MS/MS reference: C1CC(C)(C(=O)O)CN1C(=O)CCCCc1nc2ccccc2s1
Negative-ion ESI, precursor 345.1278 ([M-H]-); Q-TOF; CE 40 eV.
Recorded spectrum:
#m/z (Th),Abund
123.0147,2
128.0719,28
148.0226,11
190.0691,100
216.0483,3
Ion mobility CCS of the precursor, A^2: 197.4
